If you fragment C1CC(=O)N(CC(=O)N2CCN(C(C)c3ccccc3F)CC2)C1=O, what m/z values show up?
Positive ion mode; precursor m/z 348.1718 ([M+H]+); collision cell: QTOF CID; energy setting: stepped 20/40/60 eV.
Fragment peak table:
major: 226.1200 [C10H16N3O3+], 123.0609 [C8H8F+], 103.0546 [C8H7+]
moderate: 348.1723 [C18H23FN3O3+], 87.0920 [C4H11N2+], 112.0397 [C5H6NO2+], 77.0389 [C6H5+]
minor: 84.0446 [C4H6NO+], 183.0775 [C8H11N2O3+]
Collision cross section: 177.7
